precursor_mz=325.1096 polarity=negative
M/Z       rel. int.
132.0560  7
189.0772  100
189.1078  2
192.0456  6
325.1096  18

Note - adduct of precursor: [M-H]-. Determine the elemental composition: C17H15FN4O2. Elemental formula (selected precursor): C17H14FN4O2-. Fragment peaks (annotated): 189.0772 C9H9N4O-; 132.0560 C7H6N3-. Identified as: N-{[(1H-1,3-BENZODIAZOL-2-YL)CARBAMOYL]METHYL}-2-(2-FLUOROPHENYL)ACETAMIDE. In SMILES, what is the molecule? C(=O)(Cc1ccccc1F)NCC(=O)Nc1nc2ccccc2[nH]1. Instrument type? Orbitrap ID-X. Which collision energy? 20% (normalized).
